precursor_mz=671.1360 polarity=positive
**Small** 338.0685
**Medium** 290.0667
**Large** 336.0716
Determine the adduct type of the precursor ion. [2M+H]+. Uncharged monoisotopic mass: 335.0639. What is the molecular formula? C13H15F2NO5S. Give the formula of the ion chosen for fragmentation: C26H31F4N2O10S2+. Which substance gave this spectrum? 4-[2-(2,6-difluorophenyl)ethanesulfonyl]morpholine-2-carboxylic acid. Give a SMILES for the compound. C1CN(S(=O)(=O)CCc2c(F)cccc2F)CC(C(=O)O)O1. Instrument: Bruker timsTOF Pro 2. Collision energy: 20 eV. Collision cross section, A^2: 228.8.
